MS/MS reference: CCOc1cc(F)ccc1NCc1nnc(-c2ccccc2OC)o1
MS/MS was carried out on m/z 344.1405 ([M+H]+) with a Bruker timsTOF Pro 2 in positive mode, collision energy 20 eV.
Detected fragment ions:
168.083 70
177.067 100
344.141 23
